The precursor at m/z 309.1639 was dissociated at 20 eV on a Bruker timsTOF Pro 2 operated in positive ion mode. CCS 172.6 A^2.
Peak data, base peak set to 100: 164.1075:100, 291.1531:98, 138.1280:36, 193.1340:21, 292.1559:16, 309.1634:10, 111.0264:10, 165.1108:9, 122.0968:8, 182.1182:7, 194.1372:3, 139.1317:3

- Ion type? [M+H]+
- Neutral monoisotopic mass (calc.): 308.1558
- Candidate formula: C16H24N2O2S
- Precursor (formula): C16H25N2O2S+
- What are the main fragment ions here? 291.1531 C16H23N2OS+; 193.1340 C11H17N2O+; 182.1182 C10H16NO2+; 164.1075 C10H14NO+; 138.1280 C9H16N+; 122.0968 C8H12N+; 111.0264 C6H7S+
- RDBE: 6
- What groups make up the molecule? alcohol; urea; piperidine; thiophene
- Structure, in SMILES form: C1CCC2CN(C(=O)NCc3cscc3C)CCC2(O)C1
- Best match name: 4a-hydroxy-N-[(4-methylthiophen-3-yl)methyl]-decahydroisoquinoline-2-carboxamide
